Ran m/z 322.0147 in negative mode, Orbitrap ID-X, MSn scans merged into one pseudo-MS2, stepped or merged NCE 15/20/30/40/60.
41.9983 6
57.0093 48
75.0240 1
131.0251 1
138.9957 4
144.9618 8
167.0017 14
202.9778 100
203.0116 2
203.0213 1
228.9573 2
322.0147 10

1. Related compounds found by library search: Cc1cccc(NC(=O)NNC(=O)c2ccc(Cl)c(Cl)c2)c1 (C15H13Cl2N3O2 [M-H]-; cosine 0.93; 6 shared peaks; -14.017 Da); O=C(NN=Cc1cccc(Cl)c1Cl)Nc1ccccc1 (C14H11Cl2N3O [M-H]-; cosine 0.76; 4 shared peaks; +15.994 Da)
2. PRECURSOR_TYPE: [M-H]-
3. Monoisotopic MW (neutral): 323.0228
4. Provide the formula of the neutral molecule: C14H11Cl2N3O2
5. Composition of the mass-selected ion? C14H10Cl2N3O2-
6. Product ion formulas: 202.9778 C7H5Cl2N2O-; 167.0017 C7H4ClN2O-; 57.0093 CHN2O-
7. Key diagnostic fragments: 41.9983 = cyanate
8. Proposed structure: O=C(NNC(=O)c1ccc(Cl)cc1Cl)Nc1ccccc1
